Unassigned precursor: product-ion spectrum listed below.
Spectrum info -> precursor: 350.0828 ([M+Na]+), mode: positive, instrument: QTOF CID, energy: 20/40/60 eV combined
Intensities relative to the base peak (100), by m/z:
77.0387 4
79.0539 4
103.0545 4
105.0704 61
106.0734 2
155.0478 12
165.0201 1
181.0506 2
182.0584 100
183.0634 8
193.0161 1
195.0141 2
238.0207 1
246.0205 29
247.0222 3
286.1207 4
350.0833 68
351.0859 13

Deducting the [M+Na]+ adduct from the precursor gives 350.0828 - 22.9892 = 327.0936 Da.
Accurate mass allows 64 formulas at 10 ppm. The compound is C18H17NO3S (+2.0 ppm, 11 rings plus double bonds).
Interpreting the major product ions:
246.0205 C10H9NNaO3S+, loss of C8H8
182.0584 C10H9NNaO+, loss of C8H8O2S
105.0704 C8H9+, loss of C10H8NNaO3S
103.0545 C8H7+, loss of C10H10NNaO3S
79.0539 C6H7+, loss of C12H10NNaO3S
77.0387 C6H5+, loss of C12H12NNaO3S; phenyl
Identified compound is 5-phenyl-3-[(1-phenylethanesulfonyl)methyl]-1,2-oxazole; C18H17NO3S; CC(c1ccccc1)S(=O)(=O)Cc1cc(-c2ccccc2)on1
